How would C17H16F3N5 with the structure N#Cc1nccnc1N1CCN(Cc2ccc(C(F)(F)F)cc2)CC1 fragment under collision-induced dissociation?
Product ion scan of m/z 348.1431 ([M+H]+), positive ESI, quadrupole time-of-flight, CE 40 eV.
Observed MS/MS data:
# ABUNDANT, over 30%
159.0427 [C8H6F3+]
# LESS ABUNDANT, 5 to 30%
109.0458 [C7H6F+] 147.0678 [C7H7N4+]
CCS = 184.0
